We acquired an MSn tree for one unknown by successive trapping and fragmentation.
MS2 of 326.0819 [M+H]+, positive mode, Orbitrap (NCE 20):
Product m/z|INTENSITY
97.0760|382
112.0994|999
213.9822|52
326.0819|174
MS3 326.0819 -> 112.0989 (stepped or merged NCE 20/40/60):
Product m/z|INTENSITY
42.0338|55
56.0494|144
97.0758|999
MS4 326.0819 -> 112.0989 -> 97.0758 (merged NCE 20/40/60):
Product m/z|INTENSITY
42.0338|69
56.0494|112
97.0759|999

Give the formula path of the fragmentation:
C15H18Cl2N3O+ -(C9H6Cl2NO)-> C6H12N2+ -(CH3)-> C5H9N2+
1. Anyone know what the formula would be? C15H17Cl2N3O
2. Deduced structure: COc1c(C(C#N)N2N=C(C)CC2(C)C)ccc(Cl)c1Cl
